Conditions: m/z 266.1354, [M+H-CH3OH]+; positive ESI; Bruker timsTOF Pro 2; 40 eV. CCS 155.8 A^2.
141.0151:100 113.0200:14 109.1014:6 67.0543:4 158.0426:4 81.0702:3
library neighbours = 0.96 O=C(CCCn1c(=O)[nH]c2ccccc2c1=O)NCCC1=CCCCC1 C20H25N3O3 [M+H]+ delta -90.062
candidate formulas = C16H21F2NO2 (+1.0 ppm), C11H24FN3O3S (+7.1 ppm), C10H24ClN5O3 (-8.2 ppm); 19 CHNOPSFCl formulas within 10 ppm
formula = C16H21F2NO2
groups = amide, methoxy, benzene ring, aryl fluoride
name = 2,5-difluoro-N-{[1-(2-methoxyethyl)cyclopentyl]methyl}benzamide
smiles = COCCC1(CNC(=O)c2cc(F)ccc2F)CCCC1
